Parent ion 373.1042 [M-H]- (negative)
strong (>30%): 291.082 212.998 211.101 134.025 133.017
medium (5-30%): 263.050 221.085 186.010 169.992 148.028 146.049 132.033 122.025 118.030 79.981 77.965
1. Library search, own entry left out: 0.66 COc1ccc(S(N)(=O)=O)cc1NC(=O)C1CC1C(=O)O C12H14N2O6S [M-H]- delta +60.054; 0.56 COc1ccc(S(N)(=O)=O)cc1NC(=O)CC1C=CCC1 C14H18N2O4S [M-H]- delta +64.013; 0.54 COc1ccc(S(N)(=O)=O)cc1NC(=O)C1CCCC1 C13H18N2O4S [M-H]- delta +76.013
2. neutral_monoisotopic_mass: 374.1112
3. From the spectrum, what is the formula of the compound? C16H20F2N2O4S
4. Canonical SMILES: COc1ccc(S(N)(=O)=O)cc1NC(=O)CC12CCCCC1C2(F)F
5. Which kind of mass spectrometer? Bruker timsTOF Pro 2
6. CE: 60 eV
7. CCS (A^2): 183.5
